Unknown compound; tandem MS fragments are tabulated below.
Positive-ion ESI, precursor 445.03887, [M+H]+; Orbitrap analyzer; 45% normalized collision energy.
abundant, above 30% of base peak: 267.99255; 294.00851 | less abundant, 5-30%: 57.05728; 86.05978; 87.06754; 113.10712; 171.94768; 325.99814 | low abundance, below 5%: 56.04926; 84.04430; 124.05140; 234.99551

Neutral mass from [M+H]+: 445.03887 - 1.0073 = 444.0316 Da.
Even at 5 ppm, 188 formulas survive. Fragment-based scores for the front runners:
C11H17ClF4N4O4S2 0.0 ppm, 100%
C12H15F2N4O8PS -0.1 ppm, 100%
C13H15ClF2N4O7S -0.5 ppm, 98%
C18H18Cl2N2O5S +0.6 ppm, 100%
C17H18ClN2O6PS +1.0 ppm, 100%
Candidate C18H18Cl2N2O5S preferred (+0.6 ppm, RDBE 10); candidates such as C11H17ClF4N4O4S2 achieve the same coverage only with more heteroatom kinds.
Key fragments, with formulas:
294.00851 C14H10Cl2NO2+, loss of C4H9NO3S
171.94768 C7H2Cl2O+, loss of C11H17N2O4S
87.06754 C4H9NO+, loss of C14H10Cl2NO4S
86.05978 C4H8NO+, loss of C14H11Cl2NO4S
84.04430 C4H6NO+, loss of C14H13Cl2NO4S
57.05728 C3H7N+, loss of C15H12Cl2NO5S
56.04926 C3H6N+, loss of C15H13Cl2NO5S
Putative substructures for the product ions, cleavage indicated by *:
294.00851 *c1cc(C(=O)Nc2ccc(OC)cc2)c(Cl)cc1Cl
171.94768 *C(=O)c1cc(*)c(Cl)cc1Cl
87.06754 *N1CCOCC1
86.05978 *N1CCOCC1
Our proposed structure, COc1ccc(NC(=O)c2cc(S(=O)(=O)N3CCOCC3)c(Cl)cc2Cl)cc1, matches the formula C18H18Cl2N2O5S.
